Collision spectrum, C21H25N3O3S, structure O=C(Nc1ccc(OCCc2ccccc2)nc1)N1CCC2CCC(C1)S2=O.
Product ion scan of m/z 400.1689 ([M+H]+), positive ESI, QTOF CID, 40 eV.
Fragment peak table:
MZ | relative abundance
----- | -----
105.0704 | 999
79.0548 | 73
103.0548 | 66
77.0393 | 62
137.0351 | 59
160.0796 | 41
98.0968 | 30
Ion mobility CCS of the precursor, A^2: 197.1
